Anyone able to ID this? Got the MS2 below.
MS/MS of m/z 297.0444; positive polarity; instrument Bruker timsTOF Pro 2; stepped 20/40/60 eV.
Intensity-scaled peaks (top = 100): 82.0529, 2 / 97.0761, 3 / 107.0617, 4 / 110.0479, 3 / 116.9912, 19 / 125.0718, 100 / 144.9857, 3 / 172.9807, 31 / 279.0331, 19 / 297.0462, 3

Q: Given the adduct [M+H]+, what is the neutral mass? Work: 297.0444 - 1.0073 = 296.0371 Da.
Of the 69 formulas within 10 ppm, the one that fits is C13H10ClFN2O3 (+2.5 ppm, RDBE 9).
Fragments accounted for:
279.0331 C13H9ClFN2O2+, loss of water (H2O)
172.9807 C7H3ClFO2+, loss of C6H8N2O
116.9912 C5H3ClF+, loss of C8H8N2O3
110.0479 C5H6N2O+, loss of C8H5ClFO2
Substructure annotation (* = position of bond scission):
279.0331 *c1c(Cl)cc(F)cc1C(=O)Nc1cccn(C)c1=O
172.9807 *C(=O)c1cc(F)cc(Cl)c1O
110.0479 *Nc1cccn(*)c1=O
The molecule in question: 3-chloro-5-fluoro-2-hydroxy-N-(1-methyl-2-oxo-1,2-dihydropyridin-3-yl)benzamide (C13H10ClFN2O3), SMILES Cn1cccc(NC(=O)c2cc(F)cc(Cl)c2O)c1=O.
